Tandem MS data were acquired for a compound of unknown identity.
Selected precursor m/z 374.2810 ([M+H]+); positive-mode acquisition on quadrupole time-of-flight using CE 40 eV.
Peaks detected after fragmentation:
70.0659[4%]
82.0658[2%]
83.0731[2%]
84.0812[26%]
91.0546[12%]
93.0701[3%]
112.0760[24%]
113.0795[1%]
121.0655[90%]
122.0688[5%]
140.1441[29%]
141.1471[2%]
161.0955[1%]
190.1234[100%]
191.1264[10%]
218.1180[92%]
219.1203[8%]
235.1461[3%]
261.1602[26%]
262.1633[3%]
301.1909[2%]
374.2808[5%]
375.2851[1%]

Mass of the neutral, [M+H]+ basis: 374.2810 - 1.0073 = 373.2737 Da
Q: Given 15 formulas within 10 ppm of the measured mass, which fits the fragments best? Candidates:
C15H35N9S +0.3 ppm, 44%
C22H35N3O2 +2.1 ppm, 92%
C12H33F2N9O2 +3.2 ppm, 26%
C17H36ClN7 +4.4 ppm, 84%
C15H32FN9O +6.3 ppm, 50%
Most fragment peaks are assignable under C22H35N3O2, so it is kept (+2.1 ppm, RDBE 7).
Top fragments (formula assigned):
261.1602 C15H21N2O2+, loss of C7H15N
218.1180 C13H16NO2+, loss of C9H20N2
190.1234 C12H16NO+, loss of C10H20N2O
140.1441 C9H18N+, loss of C13H18N2O2
121.0655 C8H9O+, loss of C14H27N3O
112.0760 C6H10NO+, loss of C16H26N2O
84.0812 C5H10N+, loss of C17H26N2O2; tetrahydropyridinium (piperidine type)
These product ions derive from CC1(C)CC(NCc2ccccc2OCC(=O)N2CCCC2)CC(C)(C)N1, molecular formula C22H35N3O2.
